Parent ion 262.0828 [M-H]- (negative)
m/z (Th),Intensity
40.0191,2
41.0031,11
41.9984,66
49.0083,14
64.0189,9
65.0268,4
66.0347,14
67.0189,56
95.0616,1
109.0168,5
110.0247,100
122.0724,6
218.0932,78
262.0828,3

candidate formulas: C10H15F2N3OS (-1.2 ppm), C7H14ClN7O2 (+1.2 ppm), C12H13N3O4 (-2.0 ppm), C13H14FN3S (+3.2 ppm); 9 CHNOPSFCl formulas within 5 ppm
formula: C12H13N3O4
fragments: 218.0932 C11H12N3O2-; 110.0247 C5H4NO2-; 67.0189 C4H3O-; 49.0083 C4H-; 41.9984 CNO-
diagnostic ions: 41.9984 = cyanate
smiles: Cc1c(CNC(=O)c2ccc(C(=O)O)o2)cnn1C
instrument: Orbitrap ID-X, MSn scans merged into one pseudo-MS2
collision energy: merged NCE 15/20/40/60
